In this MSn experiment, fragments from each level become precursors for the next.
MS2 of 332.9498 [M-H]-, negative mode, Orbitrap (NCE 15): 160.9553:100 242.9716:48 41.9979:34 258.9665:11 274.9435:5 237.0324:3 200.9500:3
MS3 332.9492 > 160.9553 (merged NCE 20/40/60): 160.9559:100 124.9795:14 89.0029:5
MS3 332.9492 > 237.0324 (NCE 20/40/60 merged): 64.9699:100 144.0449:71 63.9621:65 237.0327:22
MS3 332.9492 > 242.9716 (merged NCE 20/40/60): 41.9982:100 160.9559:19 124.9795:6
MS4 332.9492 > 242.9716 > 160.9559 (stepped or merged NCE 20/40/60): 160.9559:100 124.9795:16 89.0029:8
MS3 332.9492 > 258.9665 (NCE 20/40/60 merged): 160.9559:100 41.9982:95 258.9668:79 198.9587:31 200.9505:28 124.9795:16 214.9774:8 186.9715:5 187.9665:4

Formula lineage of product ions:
C11H7Cl2N2O4S- -(C2H2O2S)-> C9H5Cl2N2O2- -(C3H2N2O)-> C6H3Cl2O-
formula: C11H8Cl2N2O4S
smiles: O=C(O)CSc1nnc(COc2ccc(Cl)cc2Cl)o1
